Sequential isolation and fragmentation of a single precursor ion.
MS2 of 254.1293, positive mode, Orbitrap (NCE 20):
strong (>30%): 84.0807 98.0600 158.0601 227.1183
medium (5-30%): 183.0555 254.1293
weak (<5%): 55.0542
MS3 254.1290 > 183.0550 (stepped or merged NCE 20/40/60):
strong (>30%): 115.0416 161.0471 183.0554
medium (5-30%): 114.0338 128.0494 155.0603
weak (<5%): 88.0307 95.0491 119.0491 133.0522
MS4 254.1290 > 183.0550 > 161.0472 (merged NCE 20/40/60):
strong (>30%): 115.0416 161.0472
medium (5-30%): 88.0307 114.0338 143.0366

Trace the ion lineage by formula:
C15H16N3O+ -(C4H9N)-> C11H7N2O+
Adduct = [M+H]+
Formula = C15H15N3O
Smiles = N#CCn1c(C(=O)N2CCCC2)cc2ccccc21
